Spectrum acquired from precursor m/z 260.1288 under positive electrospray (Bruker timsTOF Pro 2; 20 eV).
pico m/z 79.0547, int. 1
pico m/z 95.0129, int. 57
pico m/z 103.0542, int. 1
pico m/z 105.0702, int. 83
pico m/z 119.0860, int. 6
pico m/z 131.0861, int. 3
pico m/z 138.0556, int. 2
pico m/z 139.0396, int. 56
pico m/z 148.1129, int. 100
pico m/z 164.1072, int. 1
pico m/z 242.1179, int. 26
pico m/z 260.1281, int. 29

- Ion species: [M+H]+
- Deduce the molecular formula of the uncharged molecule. C15H17NO3
- Can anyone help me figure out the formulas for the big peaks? 148.1129 C10H14N+; 105.0702 C8H9+; 95.0129 C5H3O2+
- Does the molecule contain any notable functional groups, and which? amide, alcohol, benzene ring, furan
- Structure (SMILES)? OCCN(CCc1ccccc1)C(=O)c1ccoc1
- Name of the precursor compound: N-(2-hydroxyethyl)-N-(2-phenylethyl)furan-3-carboxamide
